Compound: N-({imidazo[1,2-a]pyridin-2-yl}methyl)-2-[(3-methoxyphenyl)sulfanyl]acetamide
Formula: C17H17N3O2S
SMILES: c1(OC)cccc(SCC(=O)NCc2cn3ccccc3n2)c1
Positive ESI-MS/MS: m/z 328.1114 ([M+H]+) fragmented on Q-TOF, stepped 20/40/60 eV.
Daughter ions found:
78.0353; 4 | 105.0457; 24 | 131.0612; 100 | 138.0141; 2 | 146.0725; 4 | 148.0877; 11 | 328.1120; 69
CCS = 169.0
